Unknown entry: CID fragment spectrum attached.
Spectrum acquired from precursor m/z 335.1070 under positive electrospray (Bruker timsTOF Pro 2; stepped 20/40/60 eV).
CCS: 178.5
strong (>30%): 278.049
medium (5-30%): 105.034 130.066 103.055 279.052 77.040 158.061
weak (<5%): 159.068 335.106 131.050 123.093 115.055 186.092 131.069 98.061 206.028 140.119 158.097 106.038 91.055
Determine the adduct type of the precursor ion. [M+H]+. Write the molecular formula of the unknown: C16H18N2O4S. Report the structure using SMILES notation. CC(C(=O)NC1CC1)S(=O)(=O)Cc1cc(-c2ccccc2)on1. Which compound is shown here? N-cyclopropyl-2-[(5-phenyl-1,2-oxazol-3-yl)methanesulfonyl]propanamide.
